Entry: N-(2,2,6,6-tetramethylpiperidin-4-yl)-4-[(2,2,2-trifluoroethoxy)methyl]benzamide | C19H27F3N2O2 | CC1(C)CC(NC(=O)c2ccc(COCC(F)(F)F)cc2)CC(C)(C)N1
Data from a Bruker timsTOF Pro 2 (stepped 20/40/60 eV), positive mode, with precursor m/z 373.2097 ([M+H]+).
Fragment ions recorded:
{"ions": [[373.2106, 997, "C19H28F3N2O2+"], [356.1834, 72, "C19H25F3NO2+"], [300.1205, 180, "C15H17F3NO2+"], [217.0479, 999, "C10H8F3O2+"], [189.0529, 61, "C9H8F3O+"], [123.1174, 226, "C9H15+"], [89.0388, 177, "C7H5+"], [81.0701, 113, "C6H9+"]]}
CCS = 194.8
